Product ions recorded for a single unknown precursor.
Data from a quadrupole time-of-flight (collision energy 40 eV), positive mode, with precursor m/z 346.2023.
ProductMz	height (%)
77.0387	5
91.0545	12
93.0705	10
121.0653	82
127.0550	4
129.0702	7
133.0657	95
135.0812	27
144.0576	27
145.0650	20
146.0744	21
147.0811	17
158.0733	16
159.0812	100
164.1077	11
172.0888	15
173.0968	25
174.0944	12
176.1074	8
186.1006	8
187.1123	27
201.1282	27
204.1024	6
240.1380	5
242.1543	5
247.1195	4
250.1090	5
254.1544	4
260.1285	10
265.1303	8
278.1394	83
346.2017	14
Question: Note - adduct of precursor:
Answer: [M+H]+
Question: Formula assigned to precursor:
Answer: C20H28NO4+
Question: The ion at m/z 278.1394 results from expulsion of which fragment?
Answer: C5H8
Question: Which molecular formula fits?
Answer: C20H27NO4
Question: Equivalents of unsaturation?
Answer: 8
Question: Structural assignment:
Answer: COc1ccc(C2(C(=O)N(C)C3COCC3O)CC3(CCC3)C2)cc1
